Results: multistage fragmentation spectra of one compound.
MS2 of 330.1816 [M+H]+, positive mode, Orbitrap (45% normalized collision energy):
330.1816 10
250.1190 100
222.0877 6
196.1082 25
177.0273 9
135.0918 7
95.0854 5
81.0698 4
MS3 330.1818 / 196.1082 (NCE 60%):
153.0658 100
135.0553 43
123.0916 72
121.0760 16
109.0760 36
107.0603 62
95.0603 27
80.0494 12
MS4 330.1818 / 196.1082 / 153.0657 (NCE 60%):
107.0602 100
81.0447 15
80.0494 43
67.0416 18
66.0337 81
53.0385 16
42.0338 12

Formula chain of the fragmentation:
C18H24N3O3+, minus C9H10O gives C9H14N3O2+, minus C2H5N gives C7H9N2O2+
1. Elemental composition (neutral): C18H23N3O3
2. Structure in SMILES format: Cn1cncc1C1CN(C(=O)C2CC3C=CC2CC3)CC1C(=O)O
